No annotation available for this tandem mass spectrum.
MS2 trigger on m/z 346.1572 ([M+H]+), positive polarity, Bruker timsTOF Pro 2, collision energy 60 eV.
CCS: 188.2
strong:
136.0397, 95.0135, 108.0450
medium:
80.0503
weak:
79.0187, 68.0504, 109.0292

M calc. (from [M+H]+): 346.1572 - 1.0073 = 345.1499 Da
Accurate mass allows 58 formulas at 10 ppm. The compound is C18H20FN3O3 (+3.1 ppm, 10 rings plus double bonds).
With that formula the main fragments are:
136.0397 C7H6NO2+, loss of C11H15FN2O
68.0504 C4H6N+, loss of C14H15FN2O3
Each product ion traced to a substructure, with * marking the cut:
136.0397 *C(=O)c1ccc(=O)n(C)c1
Identified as COc1cc(F)ccc1N1CCN(C(=O)c2ccc(=O)n(C)c2)CC1 (molecular formula C18H20FN3O3).
